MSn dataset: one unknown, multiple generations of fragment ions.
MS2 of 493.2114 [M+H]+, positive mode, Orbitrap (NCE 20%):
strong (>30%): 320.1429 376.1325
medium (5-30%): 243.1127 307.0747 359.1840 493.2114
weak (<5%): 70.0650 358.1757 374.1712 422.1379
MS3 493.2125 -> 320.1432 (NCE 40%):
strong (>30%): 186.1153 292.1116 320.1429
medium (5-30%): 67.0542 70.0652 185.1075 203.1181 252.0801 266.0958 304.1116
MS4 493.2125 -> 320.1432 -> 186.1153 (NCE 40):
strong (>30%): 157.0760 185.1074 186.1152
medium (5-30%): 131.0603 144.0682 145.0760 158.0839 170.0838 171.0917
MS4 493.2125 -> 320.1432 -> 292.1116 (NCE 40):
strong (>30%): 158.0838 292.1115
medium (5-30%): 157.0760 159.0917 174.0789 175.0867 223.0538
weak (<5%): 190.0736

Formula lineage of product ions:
C23H33N4O6S+ -(C7H11NO4)-> C16H22N3O2S+ -(C4H8NO2S)-> C12H14N2+
C23H33N4O6S+ -(C7H11NO4)-> C16H22N3O2S+ -(C2H4)-> C14H18N3O2S+
Question: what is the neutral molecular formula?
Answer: C23H32N4O6S
Question: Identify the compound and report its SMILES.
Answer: c12ccc(S(=O)(=O)N3CCCC3)cc1N(CC(=O)NCC1COCCO1)C(=O)C1CCCCN21
